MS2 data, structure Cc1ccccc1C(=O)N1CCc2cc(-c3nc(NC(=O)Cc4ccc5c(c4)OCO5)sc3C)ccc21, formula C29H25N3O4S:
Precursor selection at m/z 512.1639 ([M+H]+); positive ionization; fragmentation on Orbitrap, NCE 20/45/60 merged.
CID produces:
91.054 (9%) "C7H7+";
109.064 (4%) "C7H9O+";
119.049 (100%) "C8H7O+";
135.044 (19%) "C8H7O2+";
230.075 (4%) "C12H12N3S+";
350.132 (42%) "C20H20N3OS+";
512.164 (12%) "C29H26N3O4S+"
